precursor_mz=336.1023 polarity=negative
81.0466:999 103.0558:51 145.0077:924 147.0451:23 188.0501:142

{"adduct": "[M-H]-", "candidate_formulas": "C15H19N3O4S (-0.2 ppm), C13H21FNO6P (+1.6 ppm), C10H19F4N3O3S (+3.7 ppm); 69 CHNOPSFCl formulas within 10 ppm", "formula": "C15H19N3O4S", "precursor_ion": "C15H18N3O4S-", "groups": "carboxylic acid; sulfonamide; benzene ring; pyrazole", "smiles": "CCN(C(Cc1ccccc1)C(=O)O)S(=O)(=O)c1cnn(C)c1", "name": "2-(N-ethyl-1-methyl-1H-pyrazole-4-sulfonamido)-3-phenylpropanoic acid", "instrument": "Bruker timsTOF Pro 2", "collision_energy": "40 eV", "ccs": "176.1"}
